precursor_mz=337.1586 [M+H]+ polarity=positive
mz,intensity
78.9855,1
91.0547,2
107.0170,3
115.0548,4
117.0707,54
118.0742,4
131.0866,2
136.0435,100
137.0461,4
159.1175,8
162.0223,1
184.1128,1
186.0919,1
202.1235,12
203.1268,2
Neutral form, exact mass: 336.1508. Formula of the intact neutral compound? C17H24N2O3S. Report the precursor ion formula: C17H25N2O3S+. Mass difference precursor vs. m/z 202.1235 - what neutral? C4H9NO2S. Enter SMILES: c1ccc2c(c1)C(C)(CNC(=O)N1CCS(=O)(=O)CC1)CCC2. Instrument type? Bruker timsTOF Pro 2. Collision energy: 40 eV. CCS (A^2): 177.6.
